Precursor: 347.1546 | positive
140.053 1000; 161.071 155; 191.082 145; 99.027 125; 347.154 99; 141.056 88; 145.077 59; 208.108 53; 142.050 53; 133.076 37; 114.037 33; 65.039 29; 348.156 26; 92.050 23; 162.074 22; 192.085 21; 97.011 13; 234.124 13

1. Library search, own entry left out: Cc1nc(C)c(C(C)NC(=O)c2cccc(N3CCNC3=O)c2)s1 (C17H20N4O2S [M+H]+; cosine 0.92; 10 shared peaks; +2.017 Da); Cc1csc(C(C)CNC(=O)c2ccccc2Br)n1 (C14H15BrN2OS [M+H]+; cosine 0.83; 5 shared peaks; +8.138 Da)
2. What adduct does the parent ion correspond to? [M+H]+
3. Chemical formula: C17H22N4O2S
4. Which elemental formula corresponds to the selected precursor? C17H23N4O2S+
5. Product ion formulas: 208.108 C10H14N3O2+, 191.082 C10H11N2O2+, 161.071 C9H9N2O+, 145.077 C9H9N2+, 140.053 C7H10NS+
6. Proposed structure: Cc1nc(C)c(C(C)NC(=O)c2cccnc2N2CCOCC2)s1
7. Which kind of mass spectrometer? Bruker timsTOF Pro 2
8. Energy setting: 20/40/60 eV combined
9. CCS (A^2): 184.2
